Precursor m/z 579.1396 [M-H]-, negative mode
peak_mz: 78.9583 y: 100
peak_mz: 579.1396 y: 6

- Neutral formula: C23H26FN6O9P
- Formula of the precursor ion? C23H25FN6O9P-
- Functional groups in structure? lactam, methoxy, aniline nitrogen, phosphate, benzene ring, pyridine, pyrimidine
- Report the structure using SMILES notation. COc1cc(Nc2ncc(F)c(Nc3ccc4c(n3)N(COP(=O)(O)O)C(=O)C(C)(C)O4)n2)cc(OC)c1OC
- What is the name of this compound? Fostamatinib
- Instrument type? Orbitrap ID-X
- Collision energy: NCE 20%
